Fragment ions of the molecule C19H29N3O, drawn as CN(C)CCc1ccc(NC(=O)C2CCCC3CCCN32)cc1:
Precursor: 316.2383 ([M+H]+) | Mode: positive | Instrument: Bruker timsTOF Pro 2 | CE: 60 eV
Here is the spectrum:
+++ (>30%):
124.112 [C8H14N+]; 96.081 [C6H10N+]
++ (5-30%):
122.096 [C8H12N+]
+ (<5%):
126.128 [C8H16N+]; 84.081 [C5H10N+]
